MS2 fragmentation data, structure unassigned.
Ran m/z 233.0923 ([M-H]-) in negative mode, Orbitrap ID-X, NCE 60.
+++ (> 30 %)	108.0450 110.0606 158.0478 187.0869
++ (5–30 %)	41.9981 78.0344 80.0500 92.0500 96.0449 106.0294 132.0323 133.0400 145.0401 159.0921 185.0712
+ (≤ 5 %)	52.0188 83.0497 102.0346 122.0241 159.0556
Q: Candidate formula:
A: C12H14N2O3
Q: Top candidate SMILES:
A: O=C(O)C1CCCCN1C(=O)c1cccnc1
